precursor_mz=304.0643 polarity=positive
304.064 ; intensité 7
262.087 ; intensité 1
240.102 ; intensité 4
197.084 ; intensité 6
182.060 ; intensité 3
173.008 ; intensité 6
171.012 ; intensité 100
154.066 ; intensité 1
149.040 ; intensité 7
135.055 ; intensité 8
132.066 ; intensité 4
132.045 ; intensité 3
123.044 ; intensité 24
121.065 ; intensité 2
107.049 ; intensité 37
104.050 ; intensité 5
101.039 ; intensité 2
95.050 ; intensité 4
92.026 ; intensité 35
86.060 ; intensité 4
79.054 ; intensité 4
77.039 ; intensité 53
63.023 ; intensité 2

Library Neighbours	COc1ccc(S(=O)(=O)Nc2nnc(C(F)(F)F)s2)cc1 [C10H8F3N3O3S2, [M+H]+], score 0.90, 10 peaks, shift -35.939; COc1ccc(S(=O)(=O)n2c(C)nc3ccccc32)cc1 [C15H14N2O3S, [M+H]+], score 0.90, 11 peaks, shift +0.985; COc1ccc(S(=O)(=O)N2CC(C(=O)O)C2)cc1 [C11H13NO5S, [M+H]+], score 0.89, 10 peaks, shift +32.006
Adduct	[M+H-NH3]+
Candidate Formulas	C11H19ClF2O6 (-0.8 ppm), C8H22ClN4O3PS (-0.9 ppm), C15H16N2O4S (+1.5 ppm), C8H16F3N4O4P (-8.0 ppm), C11H12N8O2S (+9.9 ppm); 78 CHNOPSFCl formulas within 10 ppm
Formula	C15H16N2O4S
Fragments	171.012 C7H7O3S+, 107.049 C7H7O+, 77.039 C6H5+
Smiles	COc1ccc(S(=O)(=O)N(C)c2ccccc2C(N)=O)cc1
Instrument	Bruker timsTOF Pro 2
Collision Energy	20/40/60 eV combined
Ccs	160.3
